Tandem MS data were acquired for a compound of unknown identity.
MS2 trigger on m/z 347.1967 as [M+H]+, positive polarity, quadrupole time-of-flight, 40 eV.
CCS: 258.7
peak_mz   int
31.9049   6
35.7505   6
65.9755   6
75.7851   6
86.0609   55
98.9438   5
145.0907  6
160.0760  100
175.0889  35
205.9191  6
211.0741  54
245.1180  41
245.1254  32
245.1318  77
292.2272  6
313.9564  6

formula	C19H26N2O4
smiles	CC1CC(=O)NCCN1C(=O)c1ccccc1COC1CCOCC1
